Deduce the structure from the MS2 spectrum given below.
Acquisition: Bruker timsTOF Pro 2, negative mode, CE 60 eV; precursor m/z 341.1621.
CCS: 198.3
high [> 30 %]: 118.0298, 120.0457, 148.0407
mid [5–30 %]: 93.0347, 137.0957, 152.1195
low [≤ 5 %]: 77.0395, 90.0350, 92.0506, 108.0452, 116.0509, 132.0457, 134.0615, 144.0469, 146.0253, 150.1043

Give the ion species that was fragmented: [M-H]-
What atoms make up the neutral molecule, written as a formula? C18H22N4O3
Structure, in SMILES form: Cn1nc(C(C)(C)C)cc1NC(=O)CN1C(=O)COc2ccccc21
